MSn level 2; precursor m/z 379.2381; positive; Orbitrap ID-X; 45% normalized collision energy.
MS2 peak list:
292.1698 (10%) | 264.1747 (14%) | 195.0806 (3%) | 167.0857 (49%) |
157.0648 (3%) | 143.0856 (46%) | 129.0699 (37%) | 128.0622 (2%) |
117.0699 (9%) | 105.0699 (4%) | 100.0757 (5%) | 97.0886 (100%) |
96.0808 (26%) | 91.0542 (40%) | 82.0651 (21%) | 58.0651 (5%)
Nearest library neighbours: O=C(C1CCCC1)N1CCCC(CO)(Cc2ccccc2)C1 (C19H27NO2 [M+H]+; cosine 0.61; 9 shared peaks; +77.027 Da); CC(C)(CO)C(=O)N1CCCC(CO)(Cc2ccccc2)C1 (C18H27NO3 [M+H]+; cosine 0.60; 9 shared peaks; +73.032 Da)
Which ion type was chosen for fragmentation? [M+H]+
Which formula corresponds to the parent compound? C24H30N2O2
Top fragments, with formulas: 292.1698 C20H22NO+; 264.1747 C19H22N+; 167.0857 C13H11+; 97.0886 C6H11N+; 96.0808 C6H10N+; 91.0542 C7H7+; 82.0651 C5H8N+; 58.0651 C3H8N+
Assign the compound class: Benzenoids > Benzene and substituted derivatives > Diphenylmethanes
Proposed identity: doxapram
Compound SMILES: CCN1CC(CCN2CCOCC2)C(c2ccccc2)(c2ccccc2)C1=O
